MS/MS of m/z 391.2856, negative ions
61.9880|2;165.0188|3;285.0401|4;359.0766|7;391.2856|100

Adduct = [M-H]-
Neutral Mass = 392.2927
Formula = C24H40O4
Rdbe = 5
Class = Steroids and steroid derivatives / Bile acids, alcohols and derivatives
Np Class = Terpenoids > Steroids > Cholane steroids
Smiles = CC(CCC(=O)O)C1CCC2C3C(O)CC4CC(O)CCC4(C)C3CCC12C
Instrument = Orbitrap ID-X
Collision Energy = stepped or merged NCE 20/60/75
